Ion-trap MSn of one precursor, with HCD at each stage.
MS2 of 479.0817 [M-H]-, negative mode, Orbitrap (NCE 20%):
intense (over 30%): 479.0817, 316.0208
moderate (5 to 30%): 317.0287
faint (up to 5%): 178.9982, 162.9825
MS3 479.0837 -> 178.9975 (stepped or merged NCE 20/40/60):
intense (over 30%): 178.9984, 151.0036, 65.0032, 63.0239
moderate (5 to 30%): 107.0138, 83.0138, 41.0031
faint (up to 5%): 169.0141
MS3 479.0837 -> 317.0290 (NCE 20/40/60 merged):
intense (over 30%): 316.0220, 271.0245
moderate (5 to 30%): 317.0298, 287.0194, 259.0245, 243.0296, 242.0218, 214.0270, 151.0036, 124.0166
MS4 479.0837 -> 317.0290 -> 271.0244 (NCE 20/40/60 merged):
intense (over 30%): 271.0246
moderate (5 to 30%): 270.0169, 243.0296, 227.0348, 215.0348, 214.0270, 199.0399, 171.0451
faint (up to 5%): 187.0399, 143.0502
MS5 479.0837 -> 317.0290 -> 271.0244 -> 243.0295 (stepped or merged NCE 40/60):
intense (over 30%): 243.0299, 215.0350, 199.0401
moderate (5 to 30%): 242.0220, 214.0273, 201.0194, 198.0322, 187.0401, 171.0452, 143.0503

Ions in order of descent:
C21H19O13- -(C6H10O5)-> C15H9O8- -(CH2O2)-> C14H7O6- -(CO)-> C13H7O5-
- Molecular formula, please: C21H20O13
- Propose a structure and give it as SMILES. O=c1c(OC2OC(CO)C(O)C(O)C2O)c(-c2cc(O)c(O)c(O)c2)oc2cc(O)cc(O)c12
- Best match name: myricetin-3-O-hexoside
